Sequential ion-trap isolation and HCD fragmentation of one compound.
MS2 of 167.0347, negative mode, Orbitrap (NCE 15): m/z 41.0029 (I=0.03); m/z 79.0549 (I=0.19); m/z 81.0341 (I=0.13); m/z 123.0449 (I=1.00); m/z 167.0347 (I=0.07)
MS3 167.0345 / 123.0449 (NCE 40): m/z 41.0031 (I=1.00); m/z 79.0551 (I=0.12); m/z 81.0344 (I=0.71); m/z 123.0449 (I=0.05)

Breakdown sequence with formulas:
C8H7O4-, minus CO2 gives C7H7O2-
How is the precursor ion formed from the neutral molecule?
[M-H]-
Formula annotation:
C8H8O4
Class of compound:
Carboxylic acids and derivatives
SMILES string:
Cc1cc(=O)oc(C)c1C(=O)O
